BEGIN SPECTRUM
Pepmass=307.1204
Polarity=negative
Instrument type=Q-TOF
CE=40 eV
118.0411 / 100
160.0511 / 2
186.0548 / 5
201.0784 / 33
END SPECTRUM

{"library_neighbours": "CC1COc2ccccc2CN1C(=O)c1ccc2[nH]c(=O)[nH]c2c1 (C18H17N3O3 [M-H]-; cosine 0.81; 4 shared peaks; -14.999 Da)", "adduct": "[M-H]-", "candidate_formulas": "C9H18ClFN8O (+0.2 ppm), C17H16N4O2 (+1.1 ppm), C17H24OS2 (+2.7 ppm), C16H21ClN2O2 (-4.8 ppm); 37 CHNOPSFCl formulas within 10 ppm", "formula": "C17H16N4O2", "fragments": "201.0784 C10H9N4O-, 118.0411 C6H4N3-", "name": "4-{3H-imidazo[4,5-b]pyridine-5-carbonyl}-3-methyl-2,3,4,5-tetrahydro-1,4-benzoxazepine", "smiles": "CC1COc2ccccc2CN1C(=O)c1ccc2nc[nH]c2n1"}
